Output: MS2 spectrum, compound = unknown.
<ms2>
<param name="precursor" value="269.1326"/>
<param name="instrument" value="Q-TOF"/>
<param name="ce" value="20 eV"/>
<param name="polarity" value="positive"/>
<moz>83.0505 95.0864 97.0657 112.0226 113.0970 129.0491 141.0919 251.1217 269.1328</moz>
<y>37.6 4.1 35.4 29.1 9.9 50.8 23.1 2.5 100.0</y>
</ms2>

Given [M+H]+, one obtains M = 269.1326 - 1.0073 = 268.1253 Da.
My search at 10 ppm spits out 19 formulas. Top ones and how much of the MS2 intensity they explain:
C10H21FN2O3S -1.4 ppm, 84%
C13H20N2O2S +2.9 ppm, 100%
C11H22FO4P +5.0 ppm, 85%
C15H21ClO2 +8.6 ppm, 59%
C14H21O3P +9.3 ppm, 59%
Under C13H20N2O2S, m/z 112.0226 reads as C5H6NS+; under C11H22FO4P it has no valid formula.
With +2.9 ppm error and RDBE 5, C13H20N2O2S fits the fragments better than the alternatives.
Explaining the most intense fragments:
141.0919 C8H13O2+, loss of C5H8N2S
129.0491 C5H9N2S+, loss of C8H12O2
113.0970 C7H13O+, loss of C6H8N2OS
112.0226 C5H6NS+, loss of C8H15NO2
97.0657 C6H9O+, loss of C7H12N2OS
95.0864 C7H11+, loss of C6H10N2O2S
83.0505 C5H7O+, loss of C8H14N2OS
Candidate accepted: C1CC(C(C)C(=O)NCc2nc(C)cs2)CCO1, C13H20N2O2S.
